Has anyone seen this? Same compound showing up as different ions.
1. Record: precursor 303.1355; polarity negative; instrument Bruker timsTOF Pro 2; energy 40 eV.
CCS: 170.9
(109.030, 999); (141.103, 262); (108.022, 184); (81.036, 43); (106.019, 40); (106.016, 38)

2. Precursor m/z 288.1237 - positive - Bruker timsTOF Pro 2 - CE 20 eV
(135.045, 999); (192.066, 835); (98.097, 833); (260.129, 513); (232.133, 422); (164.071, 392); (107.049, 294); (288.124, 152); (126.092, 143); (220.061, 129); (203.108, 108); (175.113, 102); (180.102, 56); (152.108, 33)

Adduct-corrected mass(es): 304.1428 from 303.1355 as [M-H]-, 304.1430 from 288.1237 as [M+H-NH3]+.
Formula: C16H20N2O4
Fragments: from the [M+H-NH3]+ precursor, 260.129 C15H18NO3+, 232.133 C14H18NO2+, 192.066 C10H10NO3+, 135.045 C8H7O2+, 98.097 C6H12N+
Smiles: c1cccc2c1OCC(C(=O)N(CC(N)=O)C1CCCC1)O2
